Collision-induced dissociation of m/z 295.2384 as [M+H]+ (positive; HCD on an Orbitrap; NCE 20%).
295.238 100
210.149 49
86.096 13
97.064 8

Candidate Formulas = C10H30N8S (-1.0 ppm), C17H30N2O2 (+1.3 ppm), C14H31FN2O3 (-2.5 ppm), C12H31ClN6 (+4.3 ppm)
Formula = C17H30N2O2
Groups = amide; tertiary amine; piperidine
Smiles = CC1(C)CC1C(=O)NCC1(N2CCCCC2)CCOCC1
